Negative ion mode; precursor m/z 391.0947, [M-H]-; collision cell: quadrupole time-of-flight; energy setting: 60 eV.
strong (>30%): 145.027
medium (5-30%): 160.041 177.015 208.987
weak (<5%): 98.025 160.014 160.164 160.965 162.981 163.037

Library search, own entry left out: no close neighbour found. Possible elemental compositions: C16H19F3N2O4S (+0.5 ppm), C10H22ClFN6O5S (-6.4 ppm), C15H27Cl2FO4S (+7.3 ppm), C17H17F5N2OS (+9.7 ppm); 185 CHNOPSFCl formulas within 10 ppm. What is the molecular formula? C16H19F3N2O4S. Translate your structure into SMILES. C1CN(C(C(=O)O)C2CC2)CCN1S(=O)(=O)c1cccc(C(F)(F)F)c1.
